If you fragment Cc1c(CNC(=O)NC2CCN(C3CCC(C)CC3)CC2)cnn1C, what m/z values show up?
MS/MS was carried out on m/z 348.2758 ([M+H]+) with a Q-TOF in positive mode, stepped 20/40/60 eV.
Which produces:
348.2767	100
109.0769	70
97.0768	29
223.1808	12
84.0811	12
127.0874	10
180.1756	8
197.2017	5
CCS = 189.7
